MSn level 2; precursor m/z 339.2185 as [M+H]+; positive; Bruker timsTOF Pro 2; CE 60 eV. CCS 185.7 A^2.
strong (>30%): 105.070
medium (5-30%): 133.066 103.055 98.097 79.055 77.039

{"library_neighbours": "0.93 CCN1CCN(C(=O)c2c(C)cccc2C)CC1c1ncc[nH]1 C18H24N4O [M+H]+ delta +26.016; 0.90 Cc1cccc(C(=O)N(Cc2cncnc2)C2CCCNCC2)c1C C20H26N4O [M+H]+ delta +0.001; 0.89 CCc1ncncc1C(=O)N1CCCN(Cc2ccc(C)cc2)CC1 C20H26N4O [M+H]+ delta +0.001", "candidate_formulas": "C20H26N4O (+1.7 ppm), C18H31N2O2P (-3.2 ppm), C12H30N6O3S (+3.6 ppm), C13H31N4O4P (+8.7 ppm); 25 CHNOPSFCl formulas within 10 ppm", "formula": "C20H26N4O", "fragments": "133.066 C9H9O+, 105.070 C8H9+, 103.055 C8H7+, 79.055 C6H7+, 77.039 C6H5+", "smiles": "Cc1ccc(C)c(C(=O)N(Cc2cncnc2)C2CCCNCC2)c1"}
